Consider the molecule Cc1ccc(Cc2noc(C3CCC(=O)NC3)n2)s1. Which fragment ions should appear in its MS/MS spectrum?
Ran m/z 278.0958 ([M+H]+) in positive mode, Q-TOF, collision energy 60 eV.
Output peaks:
67.0553, 10 [C5H7+]
77.0396, 33
78.0470, 35
109.0115, 11 [C6H5S+]
111.0270, 100 [C6H7S+]
112.0237, 17
113.0300, 32
136.0220, 12
CCS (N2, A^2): 160.2
